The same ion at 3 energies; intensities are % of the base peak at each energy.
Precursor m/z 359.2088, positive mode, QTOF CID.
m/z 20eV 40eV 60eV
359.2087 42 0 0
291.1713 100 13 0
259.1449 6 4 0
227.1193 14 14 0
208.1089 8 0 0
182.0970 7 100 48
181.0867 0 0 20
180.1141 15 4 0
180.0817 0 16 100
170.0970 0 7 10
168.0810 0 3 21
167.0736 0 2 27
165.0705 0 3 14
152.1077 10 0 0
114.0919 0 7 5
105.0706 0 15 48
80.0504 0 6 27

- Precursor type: [M+H]+
- Note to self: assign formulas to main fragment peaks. 291.1713 C16H23N2O3+; 227.1193 C14H15N2O+; 180.1141 C9H14N3O+; 105.0706 C8H9+; 80.0504 C5H6N+
- So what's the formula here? C19H26N4O3
- Output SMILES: COCc1ccccc1CNC(=O)CN1CC(OC)CC1c1ncc[nH]1
- Name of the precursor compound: 2-[(4R)-2-(1H-imidazol-2-yl)-4-methoxypyrrolidin-1-yl]-N-{[2-(methoxymethyl)phenyl]methyl}acetamide
